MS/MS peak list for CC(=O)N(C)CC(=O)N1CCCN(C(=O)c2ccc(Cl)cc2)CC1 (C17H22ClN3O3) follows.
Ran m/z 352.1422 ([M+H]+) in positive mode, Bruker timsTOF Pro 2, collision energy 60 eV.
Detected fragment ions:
**TALL [over 30%]** 86.0609, 111.0003, 114.0557, 138.9959
**SHORT [up to 5%]** 129.0113, 196.0517
CCS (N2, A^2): 176.5
